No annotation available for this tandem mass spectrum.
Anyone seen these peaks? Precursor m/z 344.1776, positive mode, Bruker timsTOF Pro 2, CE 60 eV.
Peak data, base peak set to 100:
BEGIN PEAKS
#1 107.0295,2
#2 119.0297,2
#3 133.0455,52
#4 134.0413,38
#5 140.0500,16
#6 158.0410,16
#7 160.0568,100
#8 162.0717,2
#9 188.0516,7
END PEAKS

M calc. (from [M+H]+): 344.1776 - 1.0073 = 343.1703 Da
10 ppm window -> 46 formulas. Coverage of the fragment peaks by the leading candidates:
C19H22FN3O2 +2.1 ppm, 100%
C12H19F2N9O +6.6 ppm, 90%
C14H20F3N7 -8.5 ppm, 90%
Formula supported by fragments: C19H22FN3O2, +2.1 ppm, RDBE 10.
Assign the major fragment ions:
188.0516 C11H7FNO+, loss of C8H16N2O
160.0568 C10H7FN+, loss of C9H16N2O2
158.0410 C10H5FN+, loss of C9H18N2O2
140.0500 C10H6N+, loss of C9H17FN2O2
Here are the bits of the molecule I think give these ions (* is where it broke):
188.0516 *C(=O)c1cc2ccc(F)cc2nc1C
160.0568 *c1cc2ccc(F)cc2nc1C
158.0410 *c1cc2ccc(F)cc2nc1C
140.0500 *c1ccc2cc(*)c(C)nc2c1
The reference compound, CCCN1CC(CNC(=O)c2cc3ccc(F)cc3nc2C)CC1=O, has the formula C19H22FN3O2.
